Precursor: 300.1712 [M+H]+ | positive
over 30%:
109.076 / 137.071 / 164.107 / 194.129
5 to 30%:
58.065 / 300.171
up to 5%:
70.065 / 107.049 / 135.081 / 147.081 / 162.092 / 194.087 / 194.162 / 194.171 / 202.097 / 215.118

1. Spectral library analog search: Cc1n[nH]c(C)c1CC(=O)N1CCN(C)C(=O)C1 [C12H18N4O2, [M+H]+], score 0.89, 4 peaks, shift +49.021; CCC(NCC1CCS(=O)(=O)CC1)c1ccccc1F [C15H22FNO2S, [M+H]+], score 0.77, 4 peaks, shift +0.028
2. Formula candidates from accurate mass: C9H23ClFN7O (+0.9 ppm), C11H27Cl2N5 (-1.4 ppm), C17H21N3O2 (+1.8 ppm), C14H25ClF3N (+3.9 ppm), C12H22ClN7 (+4.7 ppm); 12 CHNOPSFCl formulas within 5 ppm
3. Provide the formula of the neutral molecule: C17H21N3O2
4. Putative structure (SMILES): Cc1n[nH]c(C)c1CC(=O)N1Cc2ccccc2OC(C)C1
5. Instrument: Orbitrap ID-X
6. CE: NCE 30%
